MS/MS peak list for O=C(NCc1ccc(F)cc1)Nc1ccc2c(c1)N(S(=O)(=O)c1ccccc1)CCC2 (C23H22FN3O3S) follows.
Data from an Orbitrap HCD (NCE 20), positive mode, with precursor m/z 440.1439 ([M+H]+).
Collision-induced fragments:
strong (>30%): 440.1421 [C23H23FN3O3S+] 299.1432 282.1167 109.0445 [C7H6F+]
medium (5-30%): 423.1176 [C23H20FN2O3S+] 327.0800 [C17H15N2O3S+] 255.0928 [C15H12FN2O+] 126.0710 [C7H9FN+]
weak (<5%): 397.1385 344.1066 [C17H18N3O3S+] 330.0916 298.1356 [C17H17FN3O+] 281.1087 [C17H14FN2O+] 256.1370
